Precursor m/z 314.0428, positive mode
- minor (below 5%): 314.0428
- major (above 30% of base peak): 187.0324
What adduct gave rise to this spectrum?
[M+H]+
Neutral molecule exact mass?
313.0344
Determine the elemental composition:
C15H11N3OS2
Candidate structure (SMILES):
O=C(NC(=S)Nc1cccc2ncccc12)c1cccs1
Instrument:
Orbitrap ID-X
CE:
20% (normalized)
